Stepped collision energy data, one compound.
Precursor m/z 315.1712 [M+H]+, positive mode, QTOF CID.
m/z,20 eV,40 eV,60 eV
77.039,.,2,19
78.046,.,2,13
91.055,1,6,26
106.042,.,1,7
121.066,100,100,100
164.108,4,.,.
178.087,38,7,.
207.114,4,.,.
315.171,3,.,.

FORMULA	C18H22N2O3
SMILES	CN(Cc1cccc(OC)c1)C(=O)NCc1ccc(OC)cc1
